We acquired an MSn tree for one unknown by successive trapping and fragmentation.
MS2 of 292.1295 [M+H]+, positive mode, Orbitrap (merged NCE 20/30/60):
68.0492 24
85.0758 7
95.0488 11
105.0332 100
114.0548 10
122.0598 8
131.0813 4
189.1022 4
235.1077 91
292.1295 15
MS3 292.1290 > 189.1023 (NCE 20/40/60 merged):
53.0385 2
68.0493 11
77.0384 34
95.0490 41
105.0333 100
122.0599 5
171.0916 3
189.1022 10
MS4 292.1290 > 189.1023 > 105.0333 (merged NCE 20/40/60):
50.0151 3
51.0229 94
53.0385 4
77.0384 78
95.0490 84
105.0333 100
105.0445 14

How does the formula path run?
C14H18N3O4+ -(C3H5NO3)-> C11H13N2O+ -(C4H8N2)-> C7H5O+
1. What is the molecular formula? C14H17N3O4
2. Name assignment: Danegaptide
3. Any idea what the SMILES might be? NCC(=O)N1CC(NC(=O)c2ccccc2)CC1C(=O)O
